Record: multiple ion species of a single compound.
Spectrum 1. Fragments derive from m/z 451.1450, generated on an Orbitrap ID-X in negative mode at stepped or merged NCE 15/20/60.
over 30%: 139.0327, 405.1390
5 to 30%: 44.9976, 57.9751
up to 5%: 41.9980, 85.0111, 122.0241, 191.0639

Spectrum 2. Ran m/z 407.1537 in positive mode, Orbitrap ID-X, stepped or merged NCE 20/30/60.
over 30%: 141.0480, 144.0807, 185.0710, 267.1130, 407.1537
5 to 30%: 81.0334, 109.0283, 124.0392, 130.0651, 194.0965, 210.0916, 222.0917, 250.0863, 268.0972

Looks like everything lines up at 406.1468 from 451.1450 as [M+HCOO]-, 406.1464 from 407.1537 as [M+H]+ neutral.
Molecular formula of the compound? C22H22N4O2S. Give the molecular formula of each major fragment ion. from the [M+H]+ precursor, 267.1130 C16H15N2O2+, 185.0710 C11H9N2O+, 144.0807 C10H10N+, 141.0480 C6H9N2S+, 81.0334 C5H5O+. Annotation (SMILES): c1(CCNC(=O)c2ccc(CSc3nc(C)cc(C)n3)o2)c[nH]c2ccccc12. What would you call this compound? 5-{[(4,6-dimethylpyrimidin-2-yl)sulfanyl]methyl}-N-[2-(1H-indol-3-yl)ethyl]furan-2-carboxamide.
